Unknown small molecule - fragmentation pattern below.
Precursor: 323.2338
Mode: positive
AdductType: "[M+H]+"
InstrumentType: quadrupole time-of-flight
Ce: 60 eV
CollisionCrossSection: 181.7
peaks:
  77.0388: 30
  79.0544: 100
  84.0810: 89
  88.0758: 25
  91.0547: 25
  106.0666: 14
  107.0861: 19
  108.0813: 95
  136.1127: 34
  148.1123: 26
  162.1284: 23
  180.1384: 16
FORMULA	C18H30N2O3
SMILES	CC1(C)CN(CC(=O)N2CCOCC2)CC2(CC3CCC2C3)O1
NAME	2-[(1S,2R,4R)-6',6'-dimethylspiro[bicyclo[2.2.1]heptane-2,2'-morpholin]-4'-yl]-1-(morpholin-4-yl)ethan-1-one
